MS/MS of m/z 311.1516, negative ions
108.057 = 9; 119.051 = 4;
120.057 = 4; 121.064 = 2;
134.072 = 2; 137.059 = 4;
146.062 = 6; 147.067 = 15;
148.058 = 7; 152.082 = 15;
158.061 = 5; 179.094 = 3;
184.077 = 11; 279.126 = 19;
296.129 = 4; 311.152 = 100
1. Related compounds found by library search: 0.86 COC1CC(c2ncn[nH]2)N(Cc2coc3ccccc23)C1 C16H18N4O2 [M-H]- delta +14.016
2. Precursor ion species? [M-H]-
3. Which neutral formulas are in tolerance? C9H22ClFN8O (-0.1 ppm), C17H20N4O2 (+0.8 ppm), C12H26FN2O4P (-8.2 ppm); 31 CHNOPSFCl formulas within 10 ppm
4. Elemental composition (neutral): C17H20N4O2
5. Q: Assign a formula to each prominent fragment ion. 296.129 C16H16N4O2-, 279.126 C16H15N4O-, 184.077 C12H10NO-, 158.061 C10H8NO-, 152.082 C7H10N3O-, 147.067 C7H7N4-, 146.062 C9H8NO-, 108.057 C5H6N3-
6. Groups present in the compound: methoxy; tertiary amine; benzene ring; pyrrolidine; furan
7. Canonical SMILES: COC1CC(c2nc(C)n[nH]2)N(Cc2coc3ccccc23)C1
8. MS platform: Bruker timsTOF Pro 2
9. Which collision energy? stepped 20/40/60 eV
10. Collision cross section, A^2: 179.0
